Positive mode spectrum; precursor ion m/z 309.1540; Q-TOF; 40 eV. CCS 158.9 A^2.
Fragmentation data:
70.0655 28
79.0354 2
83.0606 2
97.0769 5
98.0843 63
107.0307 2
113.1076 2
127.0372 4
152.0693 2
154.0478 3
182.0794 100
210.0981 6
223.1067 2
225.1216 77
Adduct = [M+H]+
Neutral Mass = 308.1460
Precursor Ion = C12H20F3N4O2+
Fragments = 225.1216 C9H16F3N2O+; 210.0981 C8H13F3N2O+; 182.0794 C7H11F3NO+; 127.0372 C4H6F3O+; 98.0843 C5H10N2+; 97.0769 C5H9N2+; 70.0655 C4H8N+
Formula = C12H19F3N4O2
Rdbe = 4
Groups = alcohol; tertiary amine; piperazine; trifluoromethyl
Smiles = Cc1noc(C2CN(CC(C)(O)C(F)(F)F)CCN2C)n1
